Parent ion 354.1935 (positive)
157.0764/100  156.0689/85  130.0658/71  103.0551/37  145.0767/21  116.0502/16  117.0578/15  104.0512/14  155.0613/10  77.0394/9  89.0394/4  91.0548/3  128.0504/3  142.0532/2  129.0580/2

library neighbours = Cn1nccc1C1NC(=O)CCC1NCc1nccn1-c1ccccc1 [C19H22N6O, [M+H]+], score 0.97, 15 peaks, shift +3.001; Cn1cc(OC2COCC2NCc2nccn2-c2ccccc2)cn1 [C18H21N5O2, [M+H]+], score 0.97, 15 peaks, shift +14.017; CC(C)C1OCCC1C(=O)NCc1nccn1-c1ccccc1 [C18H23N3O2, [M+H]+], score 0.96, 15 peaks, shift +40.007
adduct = [M+H]+
candidate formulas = C19H23N5O2 (+3.0 ppm), C14H21F2N9 (-7.3 ppm), C13H28ClN5O4 (+9.2 ppm), C17H22F3N5 (+9.9 ppm); 34 CHNOPSFCl formulas within 10 ppm
formula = C19H23N5O2
diagnostic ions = 77.0394 = phenyl
smiles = CCn1cc(OC2COCC2NCc2nccn2-c2ccccc2)cn1
name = (3S,4S)-4-[(1-ethyl-1H-pyrazol-4-yl)oxy]-N-[(1-phenyl-1H-imidazol-2-yl)methyl]oxolan-3-amine
instrument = Bruker timsTOF Pro 2
collision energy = 60 eV
ccs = 187.6
